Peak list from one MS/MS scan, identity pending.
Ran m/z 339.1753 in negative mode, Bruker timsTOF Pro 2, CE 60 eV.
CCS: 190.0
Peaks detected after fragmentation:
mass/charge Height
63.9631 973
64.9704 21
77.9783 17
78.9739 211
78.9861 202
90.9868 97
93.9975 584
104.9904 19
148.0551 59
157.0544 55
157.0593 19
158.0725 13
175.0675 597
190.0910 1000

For [M-H]- the neutral molecule weighs 339.1753 + 1.0073 = 340.1826.
Accurate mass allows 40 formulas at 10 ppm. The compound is C17H28N2O3S (+1.5 ppm, 5 rings plus double bonds).
Here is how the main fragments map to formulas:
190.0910 C8H16NO2S-, loss of C9H11NO
175.0675 C7H13NO2S-, loss of C10H14NO
93.9975 CH4NO2S-, loss of C16H23NO
78.9739 HNO2S-, loss of C17H26NO
63.9631 O2S-, loss of C17H27N2O
Annotated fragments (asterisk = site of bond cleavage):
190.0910 *CS(=O)(=O)NC1CCC(C)CC1
175.0675 *S(=O)(=O)NC1CCC(C)CC1
93.9975 *CS(=O)(=O)N*
78.9739 *NS(*)(=O)=O
These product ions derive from CC1CCC(NS(=O)(=O)CC(=O)NC2C3C4CCC(C4)C23)CC1, molecular formula C17H28N2O3S.
